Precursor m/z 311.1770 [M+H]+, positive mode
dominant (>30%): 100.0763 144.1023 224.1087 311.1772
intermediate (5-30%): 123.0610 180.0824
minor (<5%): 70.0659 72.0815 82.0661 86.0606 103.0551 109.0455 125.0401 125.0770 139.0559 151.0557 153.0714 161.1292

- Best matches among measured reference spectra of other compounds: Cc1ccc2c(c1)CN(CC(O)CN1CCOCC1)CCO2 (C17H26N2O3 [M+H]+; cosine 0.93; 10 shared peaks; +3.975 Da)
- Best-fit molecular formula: C16H23FN2O3
- Count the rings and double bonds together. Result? 6
- Functional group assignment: alcohol, tertiary amine, benzene ring, morpholine, aryl fluoride
- Best-matching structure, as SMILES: OC(CN1CCOCC1)CN1CCOc2cccc(F)c2C1
- What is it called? 1-(6-fluoro-2,3,4,5-tetrahydro-1,4-benzoxazepin-4-yl)-3-(morpholin-4-yl)propan-2-ol
- Instrument: Bruker timsTOF Pro 2
- Collision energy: 20/40/60 eV combined
- CCS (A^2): 164.6
